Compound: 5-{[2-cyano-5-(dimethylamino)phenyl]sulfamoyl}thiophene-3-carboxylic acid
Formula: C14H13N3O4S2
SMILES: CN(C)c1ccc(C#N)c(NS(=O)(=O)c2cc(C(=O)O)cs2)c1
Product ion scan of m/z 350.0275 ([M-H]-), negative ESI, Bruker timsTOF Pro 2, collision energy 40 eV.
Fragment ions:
strong (>30%): 160.0880 [C9H10N3-]
medium (5-30%): 145.0649 117.0466 [C7H5N2-]
weak (<5%): 144.0573 [C8H6N3-]
